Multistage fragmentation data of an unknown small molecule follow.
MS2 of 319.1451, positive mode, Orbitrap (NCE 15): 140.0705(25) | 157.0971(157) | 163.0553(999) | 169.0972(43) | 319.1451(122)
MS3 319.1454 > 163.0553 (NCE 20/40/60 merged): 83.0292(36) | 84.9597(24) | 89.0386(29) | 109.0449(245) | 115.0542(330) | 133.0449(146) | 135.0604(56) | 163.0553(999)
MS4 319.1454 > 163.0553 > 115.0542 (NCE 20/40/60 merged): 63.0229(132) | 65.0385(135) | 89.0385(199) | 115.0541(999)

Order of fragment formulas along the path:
C17H20FN2O3+ -(C7H12N2O2)-> C10H8FO+ -(CHFO)-> C9H7+
ADDUCT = [M+H]+
FORMULA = C17H19FN2O3
SMILES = Cc1c(CNC(=O)C2CCN(C)C(=O)C2)oc2ccc(F)cc12
